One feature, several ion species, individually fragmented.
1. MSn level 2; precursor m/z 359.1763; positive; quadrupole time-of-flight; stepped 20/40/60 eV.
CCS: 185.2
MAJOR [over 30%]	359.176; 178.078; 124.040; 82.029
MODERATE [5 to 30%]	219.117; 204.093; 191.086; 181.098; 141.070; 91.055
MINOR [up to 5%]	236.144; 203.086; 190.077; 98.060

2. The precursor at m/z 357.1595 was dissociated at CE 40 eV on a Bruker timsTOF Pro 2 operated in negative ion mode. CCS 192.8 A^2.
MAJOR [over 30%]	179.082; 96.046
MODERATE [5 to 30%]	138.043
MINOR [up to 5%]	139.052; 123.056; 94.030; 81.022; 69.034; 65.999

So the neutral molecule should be 358.1690 from 359.1763 as [M+H]+, 358.1668 from 357.1595 as [M-H]-.
formula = C23H22N2O2
fragments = from the [M+H]+ precursor, 219.117 C17H15+, 191.086 C15H11+, 178.078 C14H10+, 124.040 C6H6NO2+, 82.029 C4H4NO+
smiles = Cc1noc(C)c1C(=O)NCC1CC2c3ccccc3C1c1ccccc12
